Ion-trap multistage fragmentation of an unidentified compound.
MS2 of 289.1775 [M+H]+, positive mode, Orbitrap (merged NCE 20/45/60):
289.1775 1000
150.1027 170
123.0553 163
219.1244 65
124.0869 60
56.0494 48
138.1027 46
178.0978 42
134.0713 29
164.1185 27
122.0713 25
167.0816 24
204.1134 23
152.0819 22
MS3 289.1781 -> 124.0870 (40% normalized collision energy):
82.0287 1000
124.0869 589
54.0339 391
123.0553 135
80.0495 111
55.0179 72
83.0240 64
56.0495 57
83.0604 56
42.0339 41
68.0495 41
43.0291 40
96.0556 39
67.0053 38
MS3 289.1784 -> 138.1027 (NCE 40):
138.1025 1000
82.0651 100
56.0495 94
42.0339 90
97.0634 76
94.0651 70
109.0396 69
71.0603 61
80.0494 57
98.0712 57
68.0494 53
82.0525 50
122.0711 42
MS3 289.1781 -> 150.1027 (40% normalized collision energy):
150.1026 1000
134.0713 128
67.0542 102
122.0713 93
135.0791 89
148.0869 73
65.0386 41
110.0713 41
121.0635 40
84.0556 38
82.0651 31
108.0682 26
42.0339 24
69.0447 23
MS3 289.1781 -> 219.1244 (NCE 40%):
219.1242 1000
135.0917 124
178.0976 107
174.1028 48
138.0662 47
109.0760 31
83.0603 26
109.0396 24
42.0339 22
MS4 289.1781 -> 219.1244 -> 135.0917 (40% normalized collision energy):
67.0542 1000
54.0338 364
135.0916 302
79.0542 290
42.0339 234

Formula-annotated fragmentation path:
C14H21N6O+ -(C8H11N3O)-> C6H10N3+
C14H21N6O+ -(C7H9N3O)-> C7H12N3+
C14H21N6O+ -(C6H9N3O)-> C8H12N3+
{"formula": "C14H20N6O", "smiles": "COc1nc(C)cc(N2CCC(c3nncn3C)CC2)n1"}
